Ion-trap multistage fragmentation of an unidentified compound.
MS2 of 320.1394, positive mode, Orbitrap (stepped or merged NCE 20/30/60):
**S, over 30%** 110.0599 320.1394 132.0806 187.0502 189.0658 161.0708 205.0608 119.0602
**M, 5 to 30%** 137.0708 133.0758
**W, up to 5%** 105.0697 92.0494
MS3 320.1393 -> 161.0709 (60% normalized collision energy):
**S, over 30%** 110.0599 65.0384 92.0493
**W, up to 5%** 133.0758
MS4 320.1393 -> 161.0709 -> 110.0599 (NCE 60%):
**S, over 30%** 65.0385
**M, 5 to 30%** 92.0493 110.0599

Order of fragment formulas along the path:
C19H18N3O2+ -(C10H9NO)-> C9H9N2O+ -(C3HN)-> C6H8NO+
How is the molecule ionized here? [M+H]+
MolecularFormula: C19H17N3O2
Predicted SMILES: Cc1ccc2ncc(C(=O)N3CCc4ccccc4C3)c(=O)n2c1
